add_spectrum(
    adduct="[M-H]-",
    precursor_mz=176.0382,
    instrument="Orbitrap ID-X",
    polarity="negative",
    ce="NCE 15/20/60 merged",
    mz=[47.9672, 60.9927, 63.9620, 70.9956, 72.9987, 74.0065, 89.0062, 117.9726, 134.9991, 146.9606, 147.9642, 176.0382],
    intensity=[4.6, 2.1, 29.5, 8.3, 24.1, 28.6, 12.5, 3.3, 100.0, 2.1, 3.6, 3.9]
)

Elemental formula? C6H11NO3S. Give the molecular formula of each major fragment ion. 134.9991 C3H5NO3S-; 117.9726 C3H2O3S-; 89.0062 C3H5OS-; 74.0065 C2H4NS-; 72.9987 C2H3NS-; 70.9956 C3H3S-; 47.9672 OS-. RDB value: 2. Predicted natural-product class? Amino acids and Peptides; Small peptides. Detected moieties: carboxylic acid; primary amine. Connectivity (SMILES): C=CC[S+]([O-])CC(N)C(=O)O. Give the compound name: Alliin. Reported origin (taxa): Allium sativum, Allium ursinum, Allium cepa, Allium victorialis and 6 more.
